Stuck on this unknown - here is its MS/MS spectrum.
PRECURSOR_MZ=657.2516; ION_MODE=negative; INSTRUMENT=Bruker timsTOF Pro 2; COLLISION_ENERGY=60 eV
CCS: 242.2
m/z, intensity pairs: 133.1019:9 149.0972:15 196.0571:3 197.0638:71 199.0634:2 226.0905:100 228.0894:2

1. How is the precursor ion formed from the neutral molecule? [2M-H]-
2. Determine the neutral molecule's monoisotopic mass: 329.1297
3. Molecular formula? C15H23NO5S
4. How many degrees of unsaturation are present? 5
5. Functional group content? carboxylic acid; alcohol; sulfonamide; benzene ring
6. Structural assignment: Cc1cc(C)c(S(=O)(=O)N(C)C(C)CO)c(C)c1CC(=O)O
